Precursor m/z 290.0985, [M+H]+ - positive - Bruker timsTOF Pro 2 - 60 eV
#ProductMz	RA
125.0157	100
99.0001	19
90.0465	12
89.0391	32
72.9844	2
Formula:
C13H20ClNO2S
Translate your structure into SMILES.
CCN(Cc1ccccc1Cl)C(C)CS(C)(=O)=O
